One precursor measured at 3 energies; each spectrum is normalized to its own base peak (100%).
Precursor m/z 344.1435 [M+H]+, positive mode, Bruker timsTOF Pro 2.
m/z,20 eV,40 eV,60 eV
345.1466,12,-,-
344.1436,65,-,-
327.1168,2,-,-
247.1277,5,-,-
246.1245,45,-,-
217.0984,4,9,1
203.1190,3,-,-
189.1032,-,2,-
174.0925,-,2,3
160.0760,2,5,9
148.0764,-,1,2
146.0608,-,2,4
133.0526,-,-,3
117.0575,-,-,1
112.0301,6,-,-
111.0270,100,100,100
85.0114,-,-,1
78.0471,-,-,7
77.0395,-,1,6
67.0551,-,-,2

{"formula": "C18H21N3O2S", "smiles": "Cc1csc(CNC(=O)N2CC3CC(C2)c2cccc(=O)n2C3)c1"}
